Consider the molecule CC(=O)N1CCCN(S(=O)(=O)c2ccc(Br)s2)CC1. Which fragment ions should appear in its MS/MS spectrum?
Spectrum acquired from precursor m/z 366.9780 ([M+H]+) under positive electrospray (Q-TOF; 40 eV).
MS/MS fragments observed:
s, >30%: m/z 98.0842 [C5H10N2+],99.0907 [C5H11N2+],163.0555 [C5H11N2O2S+]
m, 5-30%: m/z 82.0644 [C5H8N+],82.0752,84.0693 [C4H8N2+],86.0609 [C4H8NO+],125.0288,135.0257,160.9053 [C4H2BrS+],324.9565,324.9679 [C9H14BrN2O2S2+],324.9755,325.9758 [C9H15BrN2O2S2+],326.9610,326.9694
Collision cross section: 167.1
